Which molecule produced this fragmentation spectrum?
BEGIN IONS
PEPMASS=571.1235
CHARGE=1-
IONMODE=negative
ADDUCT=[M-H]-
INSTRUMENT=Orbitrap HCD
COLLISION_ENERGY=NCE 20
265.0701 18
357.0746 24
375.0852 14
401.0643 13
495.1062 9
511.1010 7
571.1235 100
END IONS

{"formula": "C31H24O11", "smiles": "COC(=O)C12Oc3cc4c(c(O)c3C(O)=C1C(=O)CCC2O)C1C=CC2(C4)C(=O)c3cc(C)cc(O)c3C(O)=C2C1=O", "name": "Xanthoquinodin A1"}
